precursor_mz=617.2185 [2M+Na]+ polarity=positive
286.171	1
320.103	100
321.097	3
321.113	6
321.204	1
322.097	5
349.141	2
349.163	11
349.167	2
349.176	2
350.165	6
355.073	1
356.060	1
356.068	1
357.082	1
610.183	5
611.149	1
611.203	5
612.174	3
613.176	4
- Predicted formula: C13H19N3O3S
- Sum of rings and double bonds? 6
- Instrument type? Bruker timsTOF Pro 2
- Energy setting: 20 eV
- CCS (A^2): 221.3
